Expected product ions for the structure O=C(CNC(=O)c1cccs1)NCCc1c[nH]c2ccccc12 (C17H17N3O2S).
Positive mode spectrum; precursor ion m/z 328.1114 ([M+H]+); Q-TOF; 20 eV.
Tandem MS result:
mzs = [110.9903,140.0171,144.0813,161.1079,168.0121]
intensities = [8,9,100,20,17]
ann = ["C5H3OS+","C6H6NOS+","C10H10N+","C10H13N2+","C7H6NO2S+"]
